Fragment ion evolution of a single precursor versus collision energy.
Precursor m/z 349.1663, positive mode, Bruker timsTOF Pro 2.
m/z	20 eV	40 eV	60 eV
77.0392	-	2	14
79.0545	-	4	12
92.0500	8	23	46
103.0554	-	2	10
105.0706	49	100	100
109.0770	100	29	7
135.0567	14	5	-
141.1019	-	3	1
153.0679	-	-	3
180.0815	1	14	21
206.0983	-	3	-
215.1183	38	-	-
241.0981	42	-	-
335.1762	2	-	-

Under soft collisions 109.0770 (C6H9N2+) leads; under hard collisions 105.0706 (C8H9+) leads.
adduct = [M+H]+
fragments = 241.0981 C14H13N2O2+, 215.1183 C13H15N2O+, 180.0815 C13H10N+, 135.0567 C7H7N2O+, 109.0770 C6H9N2+, 105.0706 C8H9+, 92.0500 C6H6N+, 79.0545 C6H7+
formula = C20H20N4O2
smiles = Cc1ccc(Cn2cccc(NC(=O)NCc3ccccn3)c2=O)cc1
